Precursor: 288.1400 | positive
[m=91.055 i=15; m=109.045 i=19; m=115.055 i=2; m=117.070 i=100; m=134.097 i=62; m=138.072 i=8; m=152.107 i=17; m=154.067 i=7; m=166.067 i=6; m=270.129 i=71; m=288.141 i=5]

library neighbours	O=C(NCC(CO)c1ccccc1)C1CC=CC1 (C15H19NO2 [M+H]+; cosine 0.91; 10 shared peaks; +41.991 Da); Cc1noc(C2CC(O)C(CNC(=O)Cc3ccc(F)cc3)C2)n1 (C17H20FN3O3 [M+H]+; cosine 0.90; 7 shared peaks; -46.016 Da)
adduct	[M+H]+
neutral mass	287.1322
candidate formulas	C10H18FN7S (-0.4 ppm), C11H24Cl2FN3 (-1.4 ppm), C17H18FNO2 (+2.0 ppm), C12H19ClFN5 (+5.0 ppm), C14H22FNO2S (-9.8 ppm); 23 CHNOPSFCl formulas within 10 ppm
formula	C17H18FNO2
fragments	270.129 C17H17FNO+, 134.097 C9H12N+, 117.070 C9H9+
diagnostic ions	109.045 = fluorobenzyl; 91.055 = benzyl/tropylium
groups	amide; alcohol; benzene ring; aryl fluoride
smiles	O=C(Cc1ccc(F)cc1)NCC(O)Cc1ccccc1
instrument	Bruker timsTOF Pro 2
collision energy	20 eV
ccs	169.5
